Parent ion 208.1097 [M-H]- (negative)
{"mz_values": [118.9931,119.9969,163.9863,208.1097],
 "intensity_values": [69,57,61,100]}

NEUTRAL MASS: 209.1164
CANDIDATE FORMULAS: C10H15N3O2 (+2.6 ppm), C7H16FN3O3 (-2.8 ppm)
FORMULA: C10H15N3O2
INSTRUMENT: Orbitrap ID-X
COLLISION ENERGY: NCE 30%
